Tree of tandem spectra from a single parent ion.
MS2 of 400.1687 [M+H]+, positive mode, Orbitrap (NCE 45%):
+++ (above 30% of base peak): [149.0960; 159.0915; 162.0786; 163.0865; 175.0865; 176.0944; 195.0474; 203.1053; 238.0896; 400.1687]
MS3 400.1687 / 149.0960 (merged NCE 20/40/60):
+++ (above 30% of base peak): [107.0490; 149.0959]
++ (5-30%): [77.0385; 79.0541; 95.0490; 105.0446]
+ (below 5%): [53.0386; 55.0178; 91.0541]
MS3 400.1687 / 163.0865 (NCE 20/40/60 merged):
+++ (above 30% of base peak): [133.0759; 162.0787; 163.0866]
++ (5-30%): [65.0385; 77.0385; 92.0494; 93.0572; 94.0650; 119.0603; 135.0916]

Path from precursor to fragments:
C21H26N3O3S+, minus C12H15NO2S gives C9H11N2O+
formula: C21H25N3O3S
smiles: Cc1nn(CCNS(=O)(=O)c2ccc3c(c2)CCCC3)c(C)c1-c1ccco1
